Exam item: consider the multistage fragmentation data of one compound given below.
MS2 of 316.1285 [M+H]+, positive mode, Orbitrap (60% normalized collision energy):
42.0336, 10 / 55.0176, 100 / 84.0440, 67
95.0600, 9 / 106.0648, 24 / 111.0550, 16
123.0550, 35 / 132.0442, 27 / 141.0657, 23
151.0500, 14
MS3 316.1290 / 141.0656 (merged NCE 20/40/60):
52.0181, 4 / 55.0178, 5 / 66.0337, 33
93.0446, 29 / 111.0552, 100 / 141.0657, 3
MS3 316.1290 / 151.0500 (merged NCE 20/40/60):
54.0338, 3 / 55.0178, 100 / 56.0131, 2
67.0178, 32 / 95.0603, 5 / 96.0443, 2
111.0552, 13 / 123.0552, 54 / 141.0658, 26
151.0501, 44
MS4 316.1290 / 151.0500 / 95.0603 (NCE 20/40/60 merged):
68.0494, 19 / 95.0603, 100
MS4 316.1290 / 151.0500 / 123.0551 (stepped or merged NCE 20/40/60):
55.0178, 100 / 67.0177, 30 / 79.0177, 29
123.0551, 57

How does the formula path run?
C16H18N3O4+, minus C9H11NO2 gives C7H7N2O2+, minus C2O2 gives C5H7N2+
C16H18N3O4+, minus C9H11NO2 gives C7H7N2O2+, minus CO gives C6H7N2O+
{"formula": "C16H17N3O4", "smiles": "O(CC)C(=O)c1ccccc1NC(=O)Cn1cnc(C)cc1=O"}
